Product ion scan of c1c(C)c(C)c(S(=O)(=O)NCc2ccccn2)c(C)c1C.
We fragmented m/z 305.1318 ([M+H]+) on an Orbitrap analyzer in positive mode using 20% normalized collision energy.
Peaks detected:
Tall (> 30 %)	305.1321, 171.0223
Medium (5–30 %)	151.1117, 133.1012
Short (≤ 5 %)	161.1073, 107.0604, 287.1217, 108.0681
